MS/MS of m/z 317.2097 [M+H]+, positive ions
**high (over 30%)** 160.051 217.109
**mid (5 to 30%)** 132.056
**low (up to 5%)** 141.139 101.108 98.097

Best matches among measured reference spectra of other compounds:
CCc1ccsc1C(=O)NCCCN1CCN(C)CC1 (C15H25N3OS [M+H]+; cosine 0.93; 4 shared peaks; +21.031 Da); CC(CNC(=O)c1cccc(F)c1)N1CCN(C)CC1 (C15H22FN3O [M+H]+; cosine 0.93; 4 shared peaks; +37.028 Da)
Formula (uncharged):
C16H24N6O
Assigned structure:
CC(CN1CCN(C)CC1)NC(=O)c1cnc2c(c1)ncn2C
MS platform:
Bruker timsTOF Pro 2
Which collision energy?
40 eV
